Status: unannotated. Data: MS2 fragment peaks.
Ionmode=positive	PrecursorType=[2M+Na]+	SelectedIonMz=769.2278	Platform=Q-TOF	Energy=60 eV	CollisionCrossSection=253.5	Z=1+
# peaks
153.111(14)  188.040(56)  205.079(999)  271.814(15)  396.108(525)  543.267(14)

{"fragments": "396.108 C15H18F3N5NaOS+; 188.040 C5H6F3N3Na+", "formula": "C15H18F3N5OS", "rdbe": "8", "smiles": "O=C(NCCN1CCc2sccc2C1)Nc1cnn(CC(F)(F)F)c1"}
